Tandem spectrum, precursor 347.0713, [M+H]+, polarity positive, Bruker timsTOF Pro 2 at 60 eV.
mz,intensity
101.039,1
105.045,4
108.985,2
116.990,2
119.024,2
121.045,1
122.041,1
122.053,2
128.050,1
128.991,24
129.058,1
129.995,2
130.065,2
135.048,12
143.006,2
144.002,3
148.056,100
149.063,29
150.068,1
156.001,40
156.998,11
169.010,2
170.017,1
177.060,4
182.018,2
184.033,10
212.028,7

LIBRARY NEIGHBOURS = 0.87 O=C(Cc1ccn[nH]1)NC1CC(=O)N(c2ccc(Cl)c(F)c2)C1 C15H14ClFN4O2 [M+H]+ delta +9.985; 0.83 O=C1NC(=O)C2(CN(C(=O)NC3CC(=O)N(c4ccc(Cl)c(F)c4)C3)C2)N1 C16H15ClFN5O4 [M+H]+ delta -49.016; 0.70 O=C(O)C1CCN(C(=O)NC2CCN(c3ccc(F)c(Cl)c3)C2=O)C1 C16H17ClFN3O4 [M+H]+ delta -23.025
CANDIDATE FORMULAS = C16H12ClFN4O2 (+2.1 ppm), C12H14N2O10 (-2.4 ppm), C12H5F3N10 (-3.0 ppm), C10H13F3N2O8 (+4.7 ppm), C17H7FN6O2 (+7.4 ppm); 121 CHNOPSFCl formulas within 10 ppm
FORMULA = C16H12ClFN4O2
FRAGMENTS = 184.033 C9H8ClFN+, 156.001 C7H4ClFN+, 148.056 C9H7FN+, 135.048 C8H6FN+, 128.991 C6H3ClF+
SMILES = N#Cc1c[nH]c(C(=O)NC2CC(=O)N(c3ccc(Cl)c(F)c3)C2)c1
